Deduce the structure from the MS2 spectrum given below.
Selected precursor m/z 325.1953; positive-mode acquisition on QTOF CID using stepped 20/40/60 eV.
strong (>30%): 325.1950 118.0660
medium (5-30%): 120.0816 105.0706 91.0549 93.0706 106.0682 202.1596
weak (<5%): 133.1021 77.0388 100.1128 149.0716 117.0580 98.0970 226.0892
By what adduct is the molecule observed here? [M+H]+. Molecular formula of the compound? C17H28N2O2S. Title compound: N-({2-[(3-methylpiperidin-1-yl)methyl]phenyl}methyl)propane-1-sulfonamide. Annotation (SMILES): CCCS(=O)(=O)NCc1ccccc1CN1CCCC(C)C1.
